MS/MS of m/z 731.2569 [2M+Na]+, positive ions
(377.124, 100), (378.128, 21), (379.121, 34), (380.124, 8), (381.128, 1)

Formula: C17H23ClN2O4
Instrument: Bruker timsTOF Pro 2
Collision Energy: 40 eV
Ccs: 273.6
